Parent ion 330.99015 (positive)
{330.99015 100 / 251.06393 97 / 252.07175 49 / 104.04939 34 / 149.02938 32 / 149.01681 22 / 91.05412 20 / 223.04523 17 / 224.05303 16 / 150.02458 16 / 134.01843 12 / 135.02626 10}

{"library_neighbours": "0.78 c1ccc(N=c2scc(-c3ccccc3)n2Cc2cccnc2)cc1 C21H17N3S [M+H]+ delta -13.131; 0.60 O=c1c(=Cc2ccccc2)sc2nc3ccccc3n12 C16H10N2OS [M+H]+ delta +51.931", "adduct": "[M+H]+", "formula": "C15H11BrN2S", "fragments": "252.07175 C15H12N2S+, 251.06393 C15H11N2S+", "rdbe": "11", "smiles": "Brc1ccc(Nc2nc(-c3ccccc3)cs2)cc1", "instrument": "Orbitrap ID-X, MSn scans merged into one pseudo-MS2", "collision_energy": "stepped or merged NCE 20/40/45/60"}
